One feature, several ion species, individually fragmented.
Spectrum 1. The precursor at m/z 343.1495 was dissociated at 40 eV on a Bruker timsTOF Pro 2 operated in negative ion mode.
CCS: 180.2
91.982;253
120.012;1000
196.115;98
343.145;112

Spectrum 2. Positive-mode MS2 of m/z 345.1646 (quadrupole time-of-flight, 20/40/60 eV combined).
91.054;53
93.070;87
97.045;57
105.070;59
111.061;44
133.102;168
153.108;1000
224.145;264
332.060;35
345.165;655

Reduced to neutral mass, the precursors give 344.1568 from 343.1495 as [M-H]-; 344.1573 from 345.1646 as [M+H]+.
1. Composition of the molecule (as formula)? C16H25FN2O3S
2. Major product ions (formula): from the [M-H]- precursor, 196.115 C11H15FNO-, 120.012 C3H6NO2S-, 91.982 CH2NO2S-
3. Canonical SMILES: O=C(NCCN1CCCS1(=O)=O)C12CC3CC(CC(F)(C3)C1)C2
4. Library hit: N-[2-(1,1-dioxo-1lambda6,2-thiazolidin-2-yl)ethyl]-3-fluoroadamantane-1-carboxamide
